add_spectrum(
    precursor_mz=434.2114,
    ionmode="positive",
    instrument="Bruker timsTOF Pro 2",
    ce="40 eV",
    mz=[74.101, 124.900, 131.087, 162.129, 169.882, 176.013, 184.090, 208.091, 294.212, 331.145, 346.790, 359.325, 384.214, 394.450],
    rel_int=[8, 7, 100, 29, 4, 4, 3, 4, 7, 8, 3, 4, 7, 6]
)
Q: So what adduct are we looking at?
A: [M+NH4]+
Q: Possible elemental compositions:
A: C22H28N2O4S (+1.4 ppm), C17H32ClF2N2O3P (-7.5 ppm), C18H30FN4O2PS (-8.5 ppm), C12H30ClN8O4P (-9.7 ppm); 136 CHNOPSFCl formulas within 10 ppm
Q: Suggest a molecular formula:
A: C22H28N2O4S
Q: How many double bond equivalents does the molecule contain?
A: 10
Q: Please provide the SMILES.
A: CCN(CC)S(=O)(=O)c1ccc(CNC(=O)C2(O)CCc3ccccc3C2)cc1
